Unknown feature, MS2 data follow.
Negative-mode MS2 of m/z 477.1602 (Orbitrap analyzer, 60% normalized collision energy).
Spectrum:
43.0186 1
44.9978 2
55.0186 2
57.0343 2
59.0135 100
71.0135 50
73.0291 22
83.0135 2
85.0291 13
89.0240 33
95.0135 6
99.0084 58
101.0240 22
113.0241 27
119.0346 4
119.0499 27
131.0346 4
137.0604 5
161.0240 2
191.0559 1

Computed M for [M+HCOO]-: 477.1602 - 44.9982 = 432.1620
Formula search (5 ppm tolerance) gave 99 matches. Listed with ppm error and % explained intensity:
C24H24N4O2S 0.0 ppm, 100%
C18H23F3N4O5 -0.1 ppm, 100%
C16H20N10O5 +0.4 ppm, 100%
C25H30Cl2O2 -0.7 ppm, 100%
C19H28O11 -2.7 ppm, 100%
Rather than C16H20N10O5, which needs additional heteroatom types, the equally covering C19H28O11 is selected (-2.7 ppm, RDBE 6).
Can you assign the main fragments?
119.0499 C8H7O-, loss of C12H22O12
113.0241 C5H5O3-, loss of C15H24O10; hexuronic-acid or hexose ring fragment
101.0240 C4H5O3-, loss of C16H24O10
99.0084 C4H3O3-, loss of C16H26O10
89.0240 C3H5O3-, loss of C17H24O10
85.0291 C4H5O2-, loss of C16H24O11
73.0291 C3H5O2-, loss of C17H24O11
71.0135 C3H3O2-, loss of C17H26O11
59.0135 C2H3O2-, loss of C18H26O11; acetate or sugar cross-ring ion
Portions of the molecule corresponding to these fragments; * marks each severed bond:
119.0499 *CCc1ccc(O)cc1
101.0240 *C1OCC(*)(O)C1O
99.0084 *C1OCC(*)(O)C1O
Natural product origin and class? Shikimates and Phenylpropanoids > Phenylethanoids (C6-C2) > Phenylethanoids
Q: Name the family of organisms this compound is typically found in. Lamiaceae
The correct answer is Darendoside A, C19H28O11, SMILES OCC1OC(OCCc2ccc(O)cc2)C(OC2OCC(O)(CO)C2O)C(O)C1O.
